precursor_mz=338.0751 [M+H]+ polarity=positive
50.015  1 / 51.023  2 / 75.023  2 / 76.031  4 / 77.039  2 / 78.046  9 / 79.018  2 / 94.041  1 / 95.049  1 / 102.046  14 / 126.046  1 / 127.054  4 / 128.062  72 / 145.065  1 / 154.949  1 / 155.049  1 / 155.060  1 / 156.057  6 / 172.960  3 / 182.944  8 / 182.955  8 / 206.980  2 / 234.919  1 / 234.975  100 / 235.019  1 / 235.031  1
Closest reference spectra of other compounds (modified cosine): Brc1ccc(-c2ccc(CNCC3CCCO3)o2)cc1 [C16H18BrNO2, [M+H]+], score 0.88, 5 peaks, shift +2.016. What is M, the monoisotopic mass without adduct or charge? 337.0677. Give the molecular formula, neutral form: C16H20BrNO2. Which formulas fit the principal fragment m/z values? 234.975 C11H8BrO+, 128.062 C10H8+, 78.046 C6H6+. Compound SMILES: CCOCCCNCc1ccc(-c2ccc(Br)cc2)o1. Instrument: Orbitrap ID-X, MSn scans merged into one pseudo-MS2. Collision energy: NCE 15/20/40/60 merged.
